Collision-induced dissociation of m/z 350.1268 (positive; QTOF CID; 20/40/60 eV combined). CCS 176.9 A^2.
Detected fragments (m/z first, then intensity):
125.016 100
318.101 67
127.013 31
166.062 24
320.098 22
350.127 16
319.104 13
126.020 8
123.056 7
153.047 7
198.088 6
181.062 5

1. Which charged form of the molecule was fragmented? [M+H]+
2. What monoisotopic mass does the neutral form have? 349.1193
3. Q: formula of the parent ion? C17H21ClN3O3+
4. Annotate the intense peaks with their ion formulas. 318.101 C16H17ClN3O2+; 166.062 C7H8N3O2+; 153.047 C9H10Cl+; 125.016 C7H6Cl+; 123.056 C6H7N2O+
5. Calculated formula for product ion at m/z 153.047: C9H10Cl+
6. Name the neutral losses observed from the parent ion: CH4O (methanol) to 318.101
7. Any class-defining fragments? 125.016 = chlorobenzyl
8. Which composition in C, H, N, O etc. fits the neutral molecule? C17H20ClN3O3
9. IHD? 9
10. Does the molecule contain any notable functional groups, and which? amide; methoxy; benzene ring; aryl chloride
11. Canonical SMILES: COCCn1nc(C(=O)NC(C)Cc2cccc(Cl)c2)ccc1=O
